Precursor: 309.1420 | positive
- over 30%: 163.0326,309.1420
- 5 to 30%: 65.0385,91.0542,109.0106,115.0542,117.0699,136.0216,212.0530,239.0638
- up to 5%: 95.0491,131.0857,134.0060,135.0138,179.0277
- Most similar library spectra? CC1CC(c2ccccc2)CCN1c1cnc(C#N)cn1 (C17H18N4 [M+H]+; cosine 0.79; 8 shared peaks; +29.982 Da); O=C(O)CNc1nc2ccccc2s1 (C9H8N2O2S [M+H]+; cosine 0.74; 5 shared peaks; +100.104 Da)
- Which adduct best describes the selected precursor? [M+H]+
- Molecule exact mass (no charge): 308.1347
- What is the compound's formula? C19H20N2S
- Structural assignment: CC(C)C1CN2C(=NC1c1ccccc1)Sc1ccccc12
- Instrument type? Orbitrap ID-X, MSn scans merged into one pseudo-MS2
- Energy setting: merged NCE 20/40/45/60
